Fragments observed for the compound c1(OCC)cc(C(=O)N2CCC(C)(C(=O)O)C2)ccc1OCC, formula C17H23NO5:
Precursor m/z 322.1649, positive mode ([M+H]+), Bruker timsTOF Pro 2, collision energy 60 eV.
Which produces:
# large [>30%]
109.0289 [C6H5O2+]; 137.0245 [C7H5O3+]
# medium [5-30%]
81.0342 [C5H5O+]; 107.0135; 165.0555 [C9H9O3+]
